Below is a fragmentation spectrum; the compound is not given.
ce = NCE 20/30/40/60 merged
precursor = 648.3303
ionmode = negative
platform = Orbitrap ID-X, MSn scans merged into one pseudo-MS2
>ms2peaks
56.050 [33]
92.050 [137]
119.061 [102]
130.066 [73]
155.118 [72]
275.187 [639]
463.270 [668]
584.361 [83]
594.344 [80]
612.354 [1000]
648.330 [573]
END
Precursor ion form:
[M+Cl]-
Anyone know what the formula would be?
C36H47N5O4
Structure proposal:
CC(C)(C)NC(=O)C1CN(Cc2cccnc2)CCN1CC(O)CC(Cc1ccccc1)C(=O)NC1c2ccccc2CC1O
What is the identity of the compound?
indinavir
